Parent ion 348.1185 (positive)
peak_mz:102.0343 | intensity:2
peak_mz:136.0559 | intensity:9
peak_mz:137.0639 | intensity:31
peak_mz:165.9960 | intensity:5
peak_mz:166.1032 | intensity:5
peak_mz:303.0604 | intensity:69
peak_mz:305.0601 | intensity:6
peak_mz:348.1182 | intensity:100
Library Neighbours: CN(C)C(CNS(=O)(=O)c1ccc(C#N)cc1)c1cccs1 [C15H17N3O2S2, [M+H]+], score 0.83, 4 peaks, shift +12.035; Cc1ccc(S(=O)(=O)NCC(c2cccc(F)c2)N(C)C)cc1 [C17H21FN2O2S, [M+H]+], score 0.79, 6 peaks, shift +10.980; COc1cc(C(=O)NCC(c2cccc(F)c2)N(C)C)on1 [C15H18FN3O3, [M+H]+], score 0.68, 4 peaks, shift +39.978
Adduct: [M+H]+
Neutral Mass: 347.1104
Candidate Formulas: C15H12F3N7 (+1.7 ppm), C17H18FN3O2S (+2.4 ppm), C14H22ClF4NS (+4.2 ppm), C14H16F3N3O4 (+5.6 ppm), C12H27ClNO4PS (+7.3 ppm); 77 CHNOPSFCl formulas within 10 ppm
Formula: C17H18FN3O2S
Fragments: 303.0604 C15H12FN2O2S+; 166.1032 C10H13FN+; 136.0559 C8H7FN+
Groups: tertiary amine, nitrile, sulfonamide, benzene ring, aryl fluoride
Smiles: CN(C)C(CNS(=O)(=O)c1cccc(C#N)c1)c1cccc(F)c1
Name: 3-cyano-N-[2-(dimethylamino)-2-(3-fluorophenyl)ethyl]benzene-1-sulfonamide
Instrument: Bruker timsTOF Pro 2
Collision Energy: 20 eV
Ccs: 183.4
